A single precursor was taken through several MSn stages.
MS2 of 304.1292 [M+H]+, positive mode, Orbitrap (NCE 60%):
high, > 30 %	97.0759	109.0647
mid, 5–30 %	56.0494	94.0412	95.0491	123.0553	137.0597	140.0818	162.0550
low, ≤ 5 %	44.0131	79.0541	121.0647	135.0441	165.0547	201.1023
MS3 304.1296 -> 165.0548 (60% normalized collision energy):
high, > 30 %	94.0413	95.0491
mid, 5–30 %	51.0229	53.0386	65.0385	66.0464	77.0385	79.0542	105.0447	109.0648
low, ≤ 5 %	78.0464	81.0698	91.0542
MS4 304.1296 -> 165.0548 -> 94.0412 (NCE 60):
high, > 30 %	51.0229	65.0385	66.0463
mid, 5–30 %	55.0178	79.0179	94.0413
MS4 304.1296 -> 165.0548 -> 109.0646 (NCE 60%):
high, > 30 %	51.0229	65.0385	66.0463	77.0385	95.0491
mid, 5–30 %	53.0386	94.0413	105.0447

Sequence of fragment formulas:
C15H18N3O4+ -(C6H9N3O)-> C9H9O3+ -(C3H3O2)-> C6H6O+
C15H18N3O4+ -(C6H9N3O)-> C9H9O3+ -(C2O2)-> C7H9O+
formula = C15H17N3O4
smiles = COc1ccc(C(NC(=O)c2cc(C)nn2C)C(=O)O)cc1
